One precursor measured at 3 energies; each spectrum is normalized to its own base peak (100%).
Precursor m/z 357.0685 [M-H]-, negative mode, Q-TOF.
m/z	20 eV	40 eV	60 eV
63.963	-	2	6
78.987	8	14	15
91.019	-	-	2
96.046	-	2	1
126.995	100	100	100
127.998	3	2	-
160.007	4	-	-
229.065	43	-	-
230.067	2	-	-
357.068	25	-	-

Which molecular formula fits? C15H19ClN2O4S. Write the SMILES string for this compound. O=C(NC1CCS(=O)(=O)C1)N1CCC(Oc2ccc(Cl)cc2)C1. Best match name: 3-(4-chlorophenoxy)-N-(1,1-dioxo-1lambda6-thiolan-3-yl)pyrrolidine-1-carboxamide.
